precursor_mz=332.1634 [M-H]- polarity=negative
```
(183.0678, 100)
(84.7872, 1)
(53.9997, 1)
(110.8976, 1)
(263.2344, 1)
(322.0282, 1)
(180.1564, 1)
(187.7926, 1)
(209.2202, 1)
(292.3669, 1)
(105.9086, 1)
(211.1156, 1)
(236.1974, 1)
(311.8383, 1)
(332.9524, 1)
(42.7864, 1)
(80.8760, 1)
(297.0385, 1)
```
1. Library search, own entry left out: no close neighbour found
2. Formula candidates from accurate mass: C16H28ClNO4 (0.0 ppm), C18H19N7 (+1.4 ppm), C13H25FN5O2P (-6.9 ppm), C13H27F3NO3P (+7.8 ppm); 33 CHNOPSFCl formulas within 10 ppm
3. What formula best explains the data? C18H19N7
4. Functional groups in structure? benzene ring; pyridine
5. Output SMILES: Cc1nnc2c3ccccc3c(NCc3cccnc3N(C)C)nn12
6. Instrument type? Bruker timsTOF Pro 2
7. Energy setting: 40 eV
8. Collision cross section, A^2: 194.0
